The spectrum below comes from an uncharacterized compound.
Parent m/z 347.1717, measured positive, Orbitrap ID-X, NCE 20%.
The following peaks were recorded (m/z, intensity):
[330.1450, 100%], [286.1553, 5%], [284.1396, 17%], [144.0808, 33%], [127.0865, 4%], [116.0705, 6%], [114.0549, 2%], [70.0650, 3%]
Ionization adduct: [M+H]+. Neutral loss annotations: H3N (ammonia) to 330.1450. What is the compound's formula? C17H22N4O4. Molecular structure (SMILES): Cc1cccc2c1ccn2CC(=O)NC(CCCNC(N)=O)C(=O)O.
